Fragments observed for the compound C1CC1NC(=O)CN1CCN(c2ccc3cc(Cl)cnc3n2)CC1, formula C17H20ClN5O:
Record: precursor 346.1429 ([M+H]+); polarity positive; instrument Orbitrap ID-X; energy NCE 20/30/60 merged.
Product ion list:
peaks = {56.0494: (52, "C3H6N+"), 80.0494: (29, "C5H6N+"), 82.0650: (62, "C5H8N+"), 163.0059: (26, "C8H4ClN2+"), 179.0371: 206, 180.0324: (116, "C8H7ClN3+"), 181.0164: 90, 204.0324: (49, "C10H7ClN3+"), 206.0480: (1000, "C10H9ClN3+"), 215.0372: (25, "C12H8ClN2+"), 232.0638: (182, "C12H11ClN3+"), 235.0745: (21, "C11H12ClN4+"), 261.0901: (155, "C13H14ClN4+"), 346.1426: (402, "C17H21ClN5O+")}
